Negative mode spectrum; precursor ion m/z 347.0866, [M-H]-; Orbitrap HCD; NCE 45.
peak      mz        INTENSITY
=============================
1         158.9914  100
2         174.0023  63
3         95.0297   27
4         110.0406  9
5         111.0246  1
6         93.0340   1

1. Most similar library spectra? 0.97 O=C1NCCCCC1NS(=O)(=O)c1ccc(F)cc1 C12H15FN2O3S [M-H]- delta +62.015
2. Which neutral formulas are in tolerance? C10H21ClN2O9 (+0.9 ppm), C17H17FN2O3S (-1.5 ppm), C14H15F3N2O5 (+1.6 ppm); 55 CHNOPSFCl formulas within 5 ppm
3. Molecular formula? C17H17FN2O3S
4. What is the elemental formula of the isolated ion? C17H16FN2O3S-
5. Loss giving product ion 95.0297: C11H12N2O3S
6. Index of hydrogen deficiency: 10
7. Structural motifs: lactam, sulfonamide, benzene ring, aryl fluoride
8. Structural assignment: O=C1CCC(NS(=O)(=O)c2ccc(F)cc2)C(c2ccccc2)N1
